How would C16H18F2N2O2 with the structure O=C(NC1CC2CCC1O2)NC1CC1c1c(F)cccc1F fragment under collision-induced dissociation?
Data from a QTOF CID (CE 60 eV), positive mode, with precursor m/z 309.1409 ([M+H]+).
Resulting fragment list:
strong (>30%): 77.039 [C6H5+] 79.054 [C6H7+] 127.036 [C7H5F2+] 133.045 [C9H6F+]
medium (5-30%): 96.081 [C6H10N+] 97.065 [C6H9O+] 114.092 [C6H12NO+] 135.048 [C8H6FN+] 151.036 [C9H5F2+] 153.052 [C9H7F2+] 155.055 [C8H7F2N+] 170.078 [C9H10F2N+]
CCS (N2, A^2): 166.3
